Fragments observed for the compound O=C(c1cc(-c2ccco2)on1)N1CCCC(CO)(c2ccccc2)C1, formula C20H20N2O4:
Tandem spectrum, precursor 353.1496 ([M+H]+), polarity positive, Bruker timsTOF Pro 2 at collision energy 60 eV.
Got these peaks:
65.039 <5> C5H5+
78.034 <3> C5H4N+
82.065 <4> C5H8N+
91.054 <100> C7H7+
95.013 <16>
105.070 <3> C8H9+
106.029 <5> C6H4NO+
115.055 <9> C9H7+
117.070 <3> C9H9+
127.055 <4> C10H7+
128.063 <14> C10H8+
129.070 <17> C10H9+
142.078 <4> C11H10+
144.082 <5> C10H10N+
162.020 <6> C8H4NO3+
172.112 <4> C12H14N+
Collision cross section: 183.4
